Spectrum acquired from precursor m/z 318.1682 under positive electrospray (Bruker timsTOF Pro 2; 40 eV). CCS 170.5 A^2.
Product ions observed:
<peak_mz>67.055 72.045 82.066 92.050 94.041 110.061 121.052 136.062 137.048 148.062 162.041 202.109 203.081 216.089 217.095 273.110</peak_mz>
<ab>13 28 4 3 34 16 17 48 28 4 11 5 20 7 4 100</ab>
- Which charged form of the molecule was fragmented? [M+H]+
- Neutral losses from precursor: C2H7N (dimethylamine or ethylamine) to 273.110
- Molecular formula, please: C14H19N7O2
- Index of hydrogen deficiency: 9
- Structural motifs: urea, piperidine, pyrimidine
- Molecular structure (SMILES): CN(C)C(=O)N1CCC(c2nc(-c3nccc(N)n3)no2)CC1
